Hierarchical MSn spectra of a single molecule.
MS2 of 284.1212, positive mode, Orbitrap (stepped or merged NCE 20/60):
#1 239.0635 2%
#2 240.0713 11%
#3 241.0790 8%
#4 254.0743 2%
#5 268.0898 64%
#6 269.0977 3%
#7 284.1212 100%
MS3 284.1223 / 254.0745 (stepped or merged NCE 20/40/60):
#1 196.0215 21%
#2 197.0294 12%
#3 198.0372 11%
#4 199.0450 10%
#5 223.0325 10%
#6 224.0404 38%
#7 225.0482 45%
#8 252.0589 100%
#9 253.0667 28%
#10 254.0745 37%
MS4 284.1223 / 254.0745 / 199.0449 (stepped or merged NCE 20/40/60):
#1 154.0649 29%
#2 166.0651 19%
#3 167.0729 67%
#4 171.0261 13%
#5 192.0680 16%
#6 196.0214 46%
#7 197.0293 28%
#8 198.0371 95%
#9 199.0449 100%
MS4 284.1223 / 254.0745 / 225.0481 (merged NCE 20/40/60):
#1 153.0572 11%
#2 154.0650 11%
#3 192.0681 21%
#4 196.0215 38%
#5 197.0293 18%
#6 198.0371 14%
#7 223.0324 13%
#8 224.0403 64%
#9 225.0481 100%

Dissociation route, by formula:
C16H18N3S+, minus C2H6 gives C14H12N3S+, minus CH3N gives C13H9N2S+
1. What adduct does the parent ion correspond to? [M]+
2. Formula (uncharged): C16H18N3S+
3. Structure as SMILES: c1cc2nc3ccc(=[N+](C)C)cc-3sc2cc1N(C)C
